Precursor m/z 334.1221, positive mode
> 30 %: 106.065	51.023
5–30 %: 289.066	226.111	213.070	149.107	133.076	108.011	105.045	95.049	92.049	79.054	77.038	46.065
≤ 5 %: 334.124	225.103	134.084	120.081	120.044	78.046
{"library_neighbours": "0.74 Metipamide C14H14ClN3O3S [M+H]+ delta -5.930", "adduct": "[M+H]+", "formula": "C16H19N3O3S", "diagnostic_ions": "77.038 = phenyl", "smiles": "CN(C)S(=O)(=O)N(CC(=O)Nc1ccccc1)c1ccccc1", "instrument": "Orbitrap ID-X, MSn scans merged into one pseudo-MS2", "collision_energy": "merged NCE 15/20/40/60"}
